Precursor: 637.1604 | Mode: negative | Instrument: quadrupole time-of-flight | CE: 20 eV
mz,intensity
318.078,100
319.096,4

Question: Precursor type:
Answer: [2M-H]-
Question: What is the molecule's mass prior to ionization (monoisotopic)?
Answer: 319.0854
Question: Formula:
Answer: C14H16F3NO2S
Question: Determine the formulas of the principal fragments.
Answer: 318.078 C14H15F3NO2S-
Question: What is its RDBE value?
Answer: 6
